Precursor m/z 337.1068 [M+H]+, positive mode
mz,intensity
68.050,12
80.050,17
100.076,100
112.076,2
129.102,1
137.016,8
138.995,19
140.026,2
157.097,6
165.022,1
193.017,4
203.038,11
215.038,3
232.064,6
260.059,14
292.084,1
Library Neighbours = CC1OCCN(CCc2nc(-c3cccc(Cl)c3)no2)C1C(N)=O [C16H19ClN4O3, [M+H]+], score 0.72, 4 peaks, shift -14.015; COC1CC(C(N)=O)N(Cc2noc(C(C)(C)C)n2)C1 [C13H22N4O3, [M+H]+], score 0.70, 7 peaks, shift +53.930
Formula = C15H17ClN4O3
Groups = amide; methoxy; tertiary amine; benzene ring; pyrrolidine; aryl chloride
Smiles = COC1CC(C(N)=O)N(Cc2nnc(-c3ccccc3Cl)o2)C1
Name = (2S,4S)-1-{[5-(2-chlorophenyl)-1,3,4-oxadiazol-2-yl]methyl}-4-methoxypyrrolidine-2-carboxamide
Instrument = Bruker timsTOF Pro 2
Collision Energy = 40 eV
Ccs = 178.6
